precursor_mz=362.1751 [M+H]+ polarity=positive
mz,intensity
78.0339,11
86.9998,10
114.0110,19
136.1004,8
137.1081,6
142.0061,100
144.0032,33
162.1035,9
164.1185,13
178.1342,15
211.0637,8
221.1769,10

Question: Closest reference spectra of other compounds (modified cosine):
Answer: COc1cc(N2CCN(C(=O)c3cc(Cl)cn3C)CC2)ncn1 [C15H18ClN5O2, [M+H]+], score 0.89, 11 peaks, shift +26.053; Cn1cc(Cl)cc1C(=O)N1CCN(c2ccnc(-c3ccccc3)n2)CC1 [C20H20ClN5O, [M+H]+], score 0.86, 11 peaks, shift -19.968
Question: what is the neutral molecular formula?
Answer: C18H24ClN5O
Question: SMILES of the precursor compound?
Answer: Cc1cc(N2CCN(C(=O)c3cc(Cl)cn3C)CC2)nc(C(C)C)n1
Question: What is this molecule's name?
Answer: 4-[4-(4-chloro-1-methyl-1H-pyrrole-2-carbonyl)piperazin-1-yl]-6-methyl-2-(propan-2-yl)pyrimidine
Question: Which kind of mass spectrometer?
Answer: Bruker timsTOF Pro 2
Question: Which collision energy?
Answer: 60 eV
Question: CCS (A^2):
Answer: 196.4
